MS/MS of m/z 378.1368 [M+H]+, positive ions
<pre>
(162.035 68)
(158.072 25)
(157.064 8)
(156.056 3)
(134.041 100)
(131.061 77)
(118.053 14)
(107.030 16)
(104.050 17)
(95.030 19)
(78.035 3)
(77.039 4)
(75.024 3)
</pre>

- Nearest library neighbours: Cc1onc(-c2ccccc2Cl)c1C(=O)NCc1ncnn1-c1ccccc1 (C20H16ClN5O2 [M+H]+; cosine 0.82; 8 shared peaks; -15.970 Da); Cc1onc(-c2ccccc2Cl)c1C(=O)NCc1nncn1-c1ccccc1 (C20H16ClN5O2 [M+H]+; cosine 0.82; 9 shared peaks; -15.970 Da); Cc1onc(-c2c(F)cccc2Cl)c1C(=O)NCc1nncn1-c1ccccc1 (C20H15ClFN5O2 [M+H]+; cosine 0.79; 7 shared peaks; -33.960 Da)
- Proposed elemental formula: C20H16FN5O2
- Assigned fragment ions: 162.035 C9H5FNO+; 158.072 C9H8N3+; 134.041 C8H5FN+; 95.030 C6H4F+
- In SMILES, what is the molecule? Cc1onc(-c2ccc(F)cc2)c1C(=O)NCc1cccnc1-n1cccn1
- MS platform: Bruker timsTOF Pro 2
- Which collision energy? 60 eV
- Collision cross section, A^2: 186.5
